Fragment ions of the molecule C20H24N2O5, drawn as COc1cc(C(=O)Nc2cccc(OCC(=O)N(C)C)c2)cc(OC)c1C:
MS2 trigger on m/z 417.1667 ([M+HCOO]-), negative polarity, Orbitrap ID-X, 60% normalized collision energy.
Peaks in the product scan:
<peaks>
41.9981 (33) <CNO->
44.9977 (125)
109.0290 (25)
134.0242 (999) <C7H4NO2->
136.0524 (37) <C8H8O2->
227.0704 (54)
255.0531 (30)
269.0688 (35) <C15H11NO4->
284.0925 (127) <C16H14NO4->
</peaks>
